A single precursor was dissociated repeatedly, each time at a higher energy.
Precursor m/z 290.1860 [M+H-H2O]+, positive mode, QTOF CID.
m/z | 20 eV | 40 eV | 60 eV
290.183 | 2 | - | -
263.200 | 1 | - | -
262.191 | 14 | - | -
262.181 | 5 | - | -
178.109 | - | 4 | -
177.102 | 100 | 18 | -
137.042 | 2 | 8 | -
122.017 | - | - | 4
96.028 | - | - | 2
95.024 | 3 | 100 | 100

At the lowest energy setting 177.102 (C10H13N2O+) is the base peak; at the highest, 95.024 (C4H3N2O+) is.
Fragments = 262.191 C15H24N3O+, 177.102 C10H13N2O+, 95.024 C4H3N2O+
Formula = C16H25N3O3
Smiles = C(NC(=O)c1cnn(C2CCCCC2)c1)(C(=O)O)C(C)(C)C
Name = 2-[(1-cyclohexyl-1H-pyrazol-4-yl)formamido]-3,3-dimethylbutanoic acid
